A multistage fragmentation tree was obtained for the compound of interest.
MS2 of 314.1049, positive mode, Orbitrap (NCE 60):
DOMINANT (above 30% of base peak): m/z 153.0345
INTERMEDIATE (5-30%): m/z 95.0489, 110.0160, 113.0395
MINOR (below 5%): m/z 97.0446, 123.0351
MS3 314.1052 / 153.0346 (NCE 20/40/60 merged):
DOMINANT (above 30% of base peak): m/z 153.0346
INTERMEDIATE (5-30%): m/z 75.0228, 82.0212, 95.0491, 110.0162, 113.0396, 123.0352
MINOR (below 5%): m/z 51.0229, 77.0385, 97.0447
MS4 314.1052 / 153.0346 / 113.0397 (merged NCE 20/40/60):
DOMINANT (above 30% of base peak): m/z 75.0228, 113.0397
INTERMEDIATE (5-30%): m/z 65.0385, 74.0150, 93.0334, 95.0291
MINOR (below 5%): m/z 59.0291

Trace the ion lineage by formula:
C15H13FN5O2+, minus C7H7N5 gives C8H6FO2+, minus C2O gives C6H6FO+
{"adduct": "[M+H]+", "formula": "C15H12FN5O2", "smiles": "COc1ccc(C(=O)Nc2cccc(-c3nn[nH]n3)c2)c(F)c1"}
